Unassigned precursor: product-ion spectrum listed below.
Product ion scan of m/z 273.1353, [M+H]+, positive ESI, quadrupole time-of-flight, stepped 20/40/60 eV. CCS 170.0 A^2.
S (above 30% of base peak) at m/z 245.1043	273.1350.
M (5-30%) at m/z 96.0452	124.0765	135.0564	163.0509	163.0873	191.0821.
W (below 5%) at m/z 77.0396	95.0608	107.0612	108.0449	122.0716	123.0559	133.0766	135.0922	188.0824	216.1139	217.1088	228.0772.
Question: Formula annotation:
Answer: C14H16N4O2
Question: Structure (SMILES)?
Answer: O=c1cc(C2CCC2)ncn1Cc1nc(C2CC2)no1
